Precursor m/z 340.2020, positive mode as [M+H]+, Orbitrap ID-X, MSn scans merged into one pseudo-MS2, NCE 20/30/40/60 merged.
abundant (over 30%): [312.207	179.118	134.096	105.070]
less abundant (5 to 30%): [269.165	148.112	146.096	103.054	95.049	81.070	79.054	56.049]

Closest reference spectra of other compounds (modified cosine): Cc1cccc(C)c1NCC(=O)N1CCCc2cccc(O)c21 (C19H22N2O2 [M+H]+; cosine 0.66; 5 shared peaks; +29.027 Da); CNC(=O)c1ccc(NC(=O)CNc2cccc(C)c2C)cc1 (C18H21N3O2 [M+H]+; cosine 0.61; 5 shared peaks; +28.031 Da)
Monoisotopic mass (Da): 339.1947
Which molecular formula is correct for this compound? C20H25N3O2
Interpreted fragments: 179.118 C10H15N2O+; 134.096 C9H12N+; 105.070 C8H9+
For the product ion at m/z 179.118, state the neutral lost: C10H11NO
Inferred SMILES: O=C1NCCCN(Cc2noc3c2CCCC3)C1Cc1ccccc1
